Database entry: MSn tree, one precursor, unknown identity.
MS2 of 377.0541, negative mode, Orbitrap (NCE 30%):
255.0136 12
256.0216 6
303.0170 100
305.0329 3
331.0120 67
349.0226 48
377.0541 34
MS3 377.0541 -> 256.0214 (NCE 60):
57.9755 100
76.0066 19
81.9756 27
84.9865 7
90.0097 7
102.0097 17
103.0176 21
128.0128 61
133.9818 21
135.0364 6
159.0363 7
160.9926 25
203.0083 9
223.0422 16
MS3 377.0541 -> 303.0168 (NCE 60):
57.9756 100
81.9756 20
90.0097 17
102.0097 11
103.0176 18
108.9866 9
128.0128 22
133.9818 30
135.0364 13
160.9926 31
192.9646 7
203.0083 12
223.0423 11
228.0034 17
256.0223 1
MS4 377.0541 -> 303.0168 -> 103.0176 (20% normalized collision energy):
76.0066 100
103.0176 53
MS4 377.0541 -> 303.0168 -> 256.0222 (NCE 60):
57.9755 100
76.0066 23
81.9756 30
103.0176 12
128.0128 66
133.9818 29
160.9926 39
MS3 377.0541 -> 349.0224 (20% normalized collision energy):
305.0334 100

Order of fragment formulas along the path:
C16H14FN4O2S2- -(C7H4FN)-> C9H10N3O2S2-
C16H14FN4O2S2- -(C3H6O2)-> C13H8FN4S2- -(CH3S)-> C12H5FN4S-
C16H14FN4O2S2- -(C2H4)-> C14H10FN4O2S2-
1. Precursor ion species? [M-H]-
2. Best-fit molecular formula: C16H15FN4O2S2
3. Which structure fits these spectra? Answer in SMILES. c1cc(Nc2nc(SC)nc3sc(C(=O)OCC)c(N)c23)ccc1F
